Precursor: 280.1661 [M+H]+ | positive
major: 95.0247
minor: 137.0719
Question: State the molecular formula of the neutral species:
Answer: C14H21N3O3
Question: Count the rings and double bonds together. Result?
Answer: 6
Question: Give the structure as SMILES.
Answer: COC(=O)C1CCCCN1C(=O)c1ccn(C(C)C)n1
Question: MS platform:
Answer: Bruker timsTOF Pro 2
Question: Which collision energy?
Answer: 60 eV
Question: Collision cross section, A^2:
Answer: 164.8
